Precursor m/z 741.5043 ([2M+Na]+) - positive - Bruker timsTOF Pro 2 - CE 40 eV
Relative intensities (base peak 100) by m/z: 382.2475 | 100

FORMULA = C21H33N3O2
FRAGMENTS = 382.2475 C21H33N3NaO2+
RDBE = 7
